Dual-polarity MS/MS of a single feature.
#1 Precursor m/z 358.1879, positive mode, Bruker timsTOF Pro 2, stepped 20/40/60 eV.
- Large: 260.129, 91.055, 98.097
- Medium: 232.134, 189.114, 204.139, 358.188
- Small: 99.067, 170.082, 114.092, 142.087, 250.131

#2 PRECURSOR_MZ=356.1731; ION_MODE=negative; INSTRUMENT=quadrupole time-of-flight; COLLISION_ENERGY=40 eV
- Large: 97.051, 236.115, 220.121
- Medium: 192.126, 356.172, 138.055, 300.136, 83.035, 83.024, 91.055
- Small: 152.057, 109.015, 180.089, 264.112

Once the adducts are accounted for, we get 357.1806 from 358.1879 as [M+H]+, 357.1804 from 356.1731 as [M-H]-.
formula	C18H23N5O3
fragments	from the [M-H]- precursor, 236.115 C10H14N5O2-; 220.121 C10H14N5O-; 192.126 C9H14N5-; 138.055 C7H8NO2-; 97.051 C3H5N4-
smiles	Cn1cnnc1NC(=O)CN1CCCCC(OCc2ccccc2)C1=O
